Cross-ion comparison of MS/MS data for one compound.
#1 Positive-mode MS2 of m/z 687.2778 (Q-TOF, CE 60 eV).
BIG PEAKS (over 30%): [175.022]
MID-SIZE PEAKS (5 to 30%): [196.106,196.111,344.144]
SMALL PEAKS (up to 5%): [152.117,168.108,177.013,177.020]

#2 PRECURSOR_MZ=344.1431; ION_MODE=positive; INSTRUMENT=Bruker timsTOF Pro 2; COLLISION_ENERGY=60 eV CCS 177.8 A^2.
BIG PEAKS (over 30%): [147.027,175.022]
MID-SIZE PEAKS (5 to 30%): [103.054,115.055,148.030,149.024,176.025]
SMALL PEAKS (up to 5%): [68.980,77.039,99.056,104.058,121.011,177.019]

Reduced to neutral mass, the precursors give 343.1353 from 687.2778 as [2M+H]+, 343.1358 from 344.1431 as [M+H]+.
{"formula": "C18H21N3O2S", "fragments": "from the [2M+H]+ precursor, 196.106 C9H14N3O2+; 175.022 C10H7OS+", "smiles": "Cc1c(C(=O)N2CCCC(N3CCNC3=O)C2)sc2ccccc12"}
